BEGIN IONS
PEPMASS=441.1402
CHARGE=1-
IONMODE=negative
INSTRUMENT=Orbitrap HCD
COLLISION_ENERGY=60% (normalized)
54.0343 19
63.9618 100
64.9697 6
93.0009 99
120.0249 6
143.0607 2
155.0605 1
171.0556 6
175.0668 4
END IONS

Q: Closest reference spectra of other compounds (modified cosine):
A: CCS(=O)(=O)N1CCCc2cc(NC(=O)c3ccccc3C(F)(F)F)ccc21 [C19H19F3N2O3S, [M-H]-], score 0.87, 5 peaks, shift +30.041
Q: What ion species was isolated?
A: [M-H]-
Q: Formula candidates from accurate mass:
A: C22H23FN4O3S (0.0 ppm), C17H30Cl2FN4O2P (+1.7 ppm), C17H32ClF4O2PS (-2.4 ppm), C15H26ClF2N6O3P (+3.2 ppm); 122 CHNOPSFCl formulas within 5 ppm
Q: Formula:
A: C22H23FN4O3S
Q: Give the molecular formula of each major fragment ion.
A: 93.0009 C2H5O2S-; 63.9618 O2S-; 54.0343 C3H4N-
Q: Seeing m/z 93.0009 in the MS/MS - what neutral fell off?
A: C20H17FN4O
Q: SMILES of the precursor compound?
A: N1(S(=O)(=O)CC)CCCc2cc(NC(=O)c3cc(-c4ccc(F)cc4)nn3C)ccc21
